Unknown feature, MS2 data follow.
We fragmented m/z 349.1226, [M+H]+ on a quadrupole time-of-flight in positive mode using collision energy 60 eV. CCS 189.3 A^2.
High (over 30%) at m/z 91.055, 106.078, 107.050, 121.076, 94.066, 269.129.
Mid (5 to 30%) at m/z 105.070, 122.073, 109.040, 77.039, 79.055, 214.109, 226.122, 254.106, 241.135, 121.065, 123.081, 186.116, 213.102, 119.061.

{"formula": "C17H20N2O4S", "groups": "amide; benzene ring; pyridine", "smiles": "Cc1ccc(Oc2ccc(NC(=O)C(C)S(C)(=O)=O)cn2)cc1C"}
